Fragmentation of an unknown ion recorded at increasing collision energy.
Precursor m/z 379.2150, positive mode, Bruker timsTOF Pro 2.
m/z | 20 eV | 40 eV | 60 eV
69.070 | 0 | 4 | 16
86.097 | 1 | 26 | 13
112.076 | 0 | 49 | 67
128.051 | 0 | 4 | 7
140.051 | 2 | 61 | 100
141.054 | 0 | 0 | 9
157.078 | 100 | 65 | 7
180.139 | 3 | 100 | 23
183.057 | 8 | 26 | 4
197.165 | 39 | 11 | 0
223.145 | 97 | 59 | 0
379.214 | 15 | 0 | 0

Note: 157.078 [C7H10FN2O+] is the top peak at low CE, replaced by 140.051 [C7H7FNO+] once the energy is high.
Which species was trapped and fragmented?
[M+H]+
Assigned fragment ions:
197.165 C11H21N2O+, 183.057 C8H8FN2O2+, 157.078 C7H10FN2O+, 140.051 C7H7FNO+, 112.076 C6H10NO+, 86.097 C5H12N+, 69.070 C5H9+
From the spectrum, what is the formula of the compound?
C19H27FN4O3
Can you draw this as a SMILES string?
COc1ccnc(CNC(=O)NC2CCC(C(=O)N3CCCCC3)C2)c1F
